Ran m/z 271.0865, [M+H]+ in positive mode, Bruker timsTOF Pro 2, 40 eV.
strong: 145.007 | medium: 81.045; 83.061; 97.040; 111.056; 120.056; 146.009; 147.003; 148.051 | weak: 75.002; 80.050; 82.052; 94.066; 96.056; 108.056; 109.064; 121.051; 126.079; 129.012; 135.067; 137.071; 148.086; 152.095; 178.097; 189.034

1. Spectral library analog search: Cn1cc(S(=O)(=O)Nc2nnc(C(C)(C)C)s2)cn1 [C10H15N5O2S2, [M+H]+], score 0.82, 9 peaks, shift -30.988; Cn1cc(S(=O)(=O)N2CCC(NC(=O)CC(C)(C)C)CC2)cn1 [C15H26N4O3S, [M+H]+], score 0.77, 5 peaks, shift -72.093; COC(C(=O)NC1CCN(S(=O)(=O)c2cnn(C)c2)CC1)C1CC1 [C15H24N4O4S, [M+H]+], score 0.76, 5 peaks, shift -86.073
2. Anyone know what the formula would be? C10H14N4O3S
3. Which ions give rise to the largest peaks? 145.007 C4H5N2O2S+; 83.061 C4H7N2+; 81.045 C4H5N2+
4. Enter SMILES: CC(C)c1cc(NS(=O)(=O)c2cnn(C)c2)no1
